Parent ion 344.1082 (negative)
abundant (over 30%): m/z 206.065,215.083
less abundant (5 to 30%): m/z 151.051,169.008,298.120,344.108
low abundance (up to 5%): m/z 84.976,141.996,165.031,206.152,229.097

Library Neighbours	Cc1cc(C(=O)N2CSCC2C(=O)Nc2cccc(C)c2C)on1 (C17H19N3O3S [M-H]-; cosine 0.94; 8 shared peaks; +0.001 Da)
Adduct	[M-H]-
Neutral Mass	345.1147
Candidate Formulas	C17H17ClFN5 (-0.5 ppm), C17H19N3O3S (+2.2 ppm), C19H17F2NO3 (-6.3 ppm); 73 CHNOPSFCl formulas within 10 ppm
Formula	C17H19N3O3S
Precursor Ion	C17H18N3O3S-
Smiles	Cc1ccc(NC(=O)C2CSCN2C(=O)c2cc(C)no2)c(C)c1
Instrument	Bruker timsTOF Pro 2
Collision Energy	20 eV
Ccs	182.0
